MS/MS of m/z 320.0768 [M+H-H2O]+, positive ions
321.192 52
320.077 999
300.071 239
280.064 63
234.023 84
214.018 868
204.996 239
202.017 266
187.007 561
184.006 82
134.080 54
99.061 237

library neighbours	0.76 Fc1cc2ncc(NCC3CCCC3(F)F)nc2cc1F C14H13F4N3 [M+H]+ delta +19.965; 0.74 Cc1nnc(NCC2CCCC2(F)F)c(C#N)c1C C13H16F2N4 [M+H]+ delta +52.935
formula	C13H17F2NO5S
precursor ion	C13H16F2NO4S+
fragments	300.071 C13H15FNO4S+, 214.018 C8H8NO4S+, 202.017 C7H8NO4S+, 187.007 C7H7O4S+, 99.061 C6H8F+
neutral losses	FH (hydrogen fluoride) to 300.071
rdbe	5
groups	carboxylic acid, sulfonamide, furan
smiles	Cc1oc(C)c(S(=O)(=O)NCC2CCCC2(F)F)c1C(=O)O
instrument	Bruker timsTOF Pro 2
collision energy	20 eV
ccs	169.6
